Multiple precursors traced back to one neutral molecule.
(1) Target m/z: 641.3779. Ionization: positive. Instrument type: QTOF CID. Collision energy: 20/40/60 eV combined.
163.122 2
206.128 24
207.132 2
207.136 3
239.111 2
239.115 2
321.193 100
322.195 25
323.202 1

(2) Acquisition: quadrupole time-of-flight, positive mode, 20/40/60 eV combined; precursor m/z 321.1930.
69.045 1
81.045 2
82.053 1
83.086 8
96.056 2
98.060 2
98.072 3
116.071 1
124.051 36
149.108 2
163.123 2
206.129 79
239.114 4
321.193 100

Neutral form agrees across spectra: 320.1853 from 641.3779 as [2M+H]+, 320.1857 from 321.1930 as [M+H]+.
What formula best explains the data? C16H24N4O3. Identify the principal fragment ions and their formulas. from the [2M+H]+ precursor, 321.193 C16H25N4O3+; 206.128 C11H16N3O+. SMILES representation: N(C(=O)NC1CC(C(=O)O)C1)c1cn(C)nc1C1CCCCC1. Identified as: 3-{[(3-cyclohexyl-1-methyl-1H-pyrazol-4-yl)carbamoyl]amino}cyclobutane-1-carboxylic acid.
